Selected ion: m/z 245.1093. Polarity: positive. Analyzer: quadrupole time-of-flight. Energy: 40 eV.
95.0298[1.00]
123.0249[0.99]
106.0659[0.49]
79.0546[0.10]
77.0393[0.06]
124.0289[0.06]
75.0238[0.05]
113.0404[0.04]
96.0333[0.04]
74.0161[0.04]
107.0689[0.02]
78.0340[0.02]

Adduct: [M+H]+
Candidate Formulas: C16H17Cl (+0.6 ppm), C14H13FN2O (+3.4 ppm), C13H18ClFO (-4.1 ppm), C10H19ClF2O2 (-8.8 ppm); 14 CHNOPSFCl formulas within 10 ppm
Formula: C14H13FN2O
Name: 3-fluoro-N-[(3-methylpyridin-2-yl)methyl]benzamide
Smiles: Cc1cccnc1CNC(=O)c1cccc(F)c1
